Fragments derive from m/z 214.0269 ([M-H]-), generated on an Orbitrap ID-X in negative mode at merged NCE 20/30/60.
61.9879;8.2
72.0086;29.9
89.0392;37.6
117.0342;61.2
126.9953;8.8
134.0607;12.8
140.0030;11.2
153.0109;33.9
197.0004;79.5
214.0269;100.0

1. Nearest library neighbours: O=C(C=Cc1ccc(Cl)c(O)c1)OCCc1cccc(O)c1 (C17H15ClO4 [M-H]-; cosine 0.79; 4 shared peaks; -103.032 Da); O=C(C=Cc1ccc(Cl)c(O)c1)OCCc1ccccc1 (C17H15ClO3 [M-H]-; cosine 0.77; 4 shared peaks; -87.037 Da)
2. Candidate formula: C9H10ClNO3
3. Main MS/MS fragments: 197.0004 C9H6ClO3-, 117.0342 C8H5O-, 89.0392 C7H5-
4. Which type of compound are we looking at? Amino acids, peptides, and analogues
5. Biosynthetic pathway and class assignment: Amino acids and Peptides / Small peptides / Aminoacids
6. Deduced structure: NC(Cc1ccc(O)c(Cl)c1)C(=O)O
7. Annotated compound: 3-Chloro-L-tyrosine
